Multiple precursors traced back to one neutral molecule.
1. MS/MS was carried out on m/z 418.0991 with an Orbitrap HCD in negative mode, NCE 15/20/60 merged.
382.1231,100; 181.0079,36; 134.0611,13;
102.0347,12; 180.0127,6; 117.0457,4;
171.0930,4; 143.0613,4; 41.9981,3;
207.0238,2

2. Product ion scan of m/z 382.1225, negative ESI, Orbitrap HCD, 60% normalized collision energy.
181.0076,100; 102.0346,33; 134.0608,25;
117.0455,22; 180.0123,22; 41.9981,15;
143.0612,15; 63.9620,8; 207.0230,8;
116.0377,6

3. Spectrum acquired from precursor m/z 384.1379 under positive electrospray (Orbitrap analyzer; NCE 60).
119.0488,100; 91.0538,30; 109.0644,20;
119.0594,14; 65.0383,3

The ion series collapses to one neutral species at 383.1297 from 418.0991 as [M+Cl]-; 383.1298 from 382.1225 as [M-H]-; 383.1306 from 384.1379 as [M+H]+.
1. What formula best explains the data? C20H21N3O3S
2. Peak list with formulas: from the [M-H]- precursor, 181.0076 C7H5N2O2S-; 180.0123 C8H6NO2S-; 134.0608 C8H8NO-; 117.0455 C7H5N2-; 102.0346 C7H4N-
3. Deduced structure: Cc1ccc(C(=O)N2CCC(N=C3NS(=O)(=O)c4ccccc43)CC2)cc1
